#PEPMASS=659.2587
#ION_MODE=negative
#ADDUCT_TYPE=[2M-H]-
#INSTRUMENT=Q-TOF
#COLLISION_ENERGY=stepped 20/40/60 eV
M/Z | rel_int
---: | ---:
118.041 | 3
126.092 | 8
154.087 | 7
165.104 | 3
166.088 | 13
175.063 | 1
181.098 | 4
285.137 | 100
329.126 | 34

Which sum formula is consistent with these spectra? C16H18N4O4. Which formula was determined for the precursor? C32H35N8O8-. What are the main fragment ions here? 329.126 C16H17N4O4-; 285.137 C15H17N4O2-; 166.088 C9H12NO2-; 154.087 C8H12NO2-; 126.092 C7H12NO-. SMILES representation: c1(-c2ccncc2)noc(CNC(=O)C(C(=O)O)C2CCCC2)n1.
